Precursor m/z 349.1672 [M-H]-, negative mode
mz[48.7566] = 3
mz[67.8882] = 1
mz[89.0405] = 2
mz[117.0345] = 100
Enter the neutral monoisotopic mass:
350.1743
Candidate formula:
C20H22N4O2
Top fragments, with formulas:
117.0345 C8H5O-
What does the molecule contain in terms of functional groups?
amide, benzene ring, piperidine, furan, pyrimidine
Translate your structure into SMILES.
Cc1cc(N2CCC(NC(=O)c3cc4ccccc4o3)CC2)nc(C)n1
Any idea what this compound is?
N-[1-(2,6-dimethylpyrimidin-4-yl)piperidin-4-yl]-1-benzofuran-2-carboxamide
Which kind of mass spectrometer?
Bruker timsTOF Pro 2
Which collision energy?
60 eV
Collision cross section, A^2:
208.9
